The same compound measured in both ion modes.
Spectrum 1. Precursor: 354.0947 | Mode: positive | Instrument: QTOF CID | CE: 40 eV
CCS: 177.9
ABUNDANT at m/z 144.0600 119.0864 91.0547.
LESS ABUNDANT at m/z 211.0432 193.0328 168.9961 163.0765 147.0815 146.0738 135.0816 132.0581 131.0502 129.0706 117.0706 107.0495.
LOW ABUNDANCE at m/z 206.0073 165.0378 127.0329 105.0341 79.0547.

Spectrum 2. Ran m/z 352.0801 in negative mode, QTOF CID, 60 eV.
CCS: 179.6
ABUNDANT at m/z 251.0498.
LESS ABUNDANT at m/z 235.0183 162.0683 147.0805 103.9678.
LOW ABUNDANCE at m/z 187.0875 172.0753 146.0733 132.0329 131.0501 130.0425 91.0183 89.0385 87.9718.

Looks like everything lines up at 353.0874 from 354.0947 as [M+H]+; 353.0874 from 352.0801 as [M-H]- neutral.
Formula: C15H19N3O3S2
Fragments: from the [M-H]- precursor, 147.0805 C10H11O-, 91.0183 C6H3O-, 89.0385 C7H5-
Smiles: n1nc(NS(=O)(=O)c2cccc3c2OC(C)(C)C3)sc1C(C)C
